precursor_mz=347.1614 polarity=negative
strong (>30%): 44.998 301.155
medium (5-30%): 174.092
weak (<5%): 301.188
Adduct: [M+HCOO]-
Candidate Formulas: C8H24FN6O3P (+0.1 ppm), C17H22N2O3 (+0.5 ppm), C13H26F3O2P (+3.1 ppm); 13 CHNOPSFCl formulas within 5 ppm
Formula: C17H22N2O3
Rdbe: 8
Smiles: NC(=O)C1(O)CCN(C(=O)C2(Cc3ccccc3)CC2)CC1
Instrument: Orbitrap ID-X
Collision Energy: NCE 20
